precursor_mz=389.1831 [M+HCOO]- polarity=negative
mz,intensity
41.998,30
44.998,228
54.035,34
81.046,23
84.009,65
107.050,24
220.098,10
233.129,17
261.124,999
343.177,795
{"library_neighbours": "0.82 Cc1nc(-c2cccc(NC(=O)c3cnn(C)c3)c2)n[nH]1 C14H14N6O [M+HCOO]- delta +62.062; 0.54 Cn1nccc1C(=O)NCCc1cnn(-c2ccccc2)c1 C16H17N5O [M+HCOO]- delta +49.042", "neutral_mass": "344.1848", "formula": "C18H24N4O3", "diagnostic_ions": "41.998 = cyanate", "smiles": "Cc1cc(C(=O)NCC(O)c2ccnn2C)ccc1N1CCOCC1", "instrument": "Orbitrap ID-X, MSn scans merged into one pseudo-MS2", "collision_energy": "NCE 15/20/40/60 merged"}
